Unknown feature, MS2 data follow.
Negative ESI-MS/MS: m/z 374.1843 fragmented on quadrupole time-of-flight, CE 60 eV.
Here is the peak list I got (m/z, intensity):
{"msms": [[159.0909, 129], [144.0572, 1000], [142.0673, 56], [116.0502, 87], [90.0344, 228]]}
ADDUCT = [M+HCOO]-
FORMULA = C17H23N5O2
SMILES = CC(NC(=O)NCC1(C)CCCO1)c1ccc(-n2ccnn2)cc1
